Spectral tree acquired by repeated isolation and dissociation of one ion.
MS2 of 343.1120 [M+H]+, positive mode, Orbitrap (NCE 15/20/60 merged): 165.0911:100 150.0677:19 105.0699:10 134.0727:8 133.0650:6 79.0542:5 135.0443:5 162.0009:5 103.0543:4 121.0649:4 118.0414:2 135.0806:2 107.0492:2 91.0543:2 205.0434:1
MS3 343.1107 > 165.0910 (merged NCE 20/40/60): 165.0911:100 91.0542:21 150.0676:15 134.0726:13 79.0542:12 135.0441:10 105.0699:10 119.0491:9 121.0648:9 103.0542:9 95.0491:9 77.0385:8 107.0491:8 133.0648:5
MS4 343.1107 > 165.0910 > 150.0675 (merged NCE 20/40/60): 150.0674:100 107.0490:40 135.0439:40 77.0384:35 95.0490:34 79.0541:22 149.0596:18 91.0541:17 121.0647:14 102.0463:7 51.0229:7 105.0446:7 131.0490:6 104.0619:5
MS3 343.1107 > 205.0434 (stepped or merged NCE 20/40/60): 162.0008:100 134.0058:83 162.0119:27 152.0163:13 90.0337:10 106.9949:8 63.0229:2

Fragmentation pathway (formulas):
C18H19N2O3S+ -(C8H6N2OS)-> C10H13O2+ -(CH3)-> C9H10O2+
C18H19N2O3S+ -(C8H10O2)-> C10H9N2OS+
1. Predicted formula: C18H18N2O3S
2. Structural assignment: O=C(NC(C)c1ccc(OC)c(OC)c1)c1ccc2ncsc2c1
3. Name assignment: N-[1-(3,4-dimethoxyphenyl)ethyl]-1,3-benzothiazole-6-carboxamide
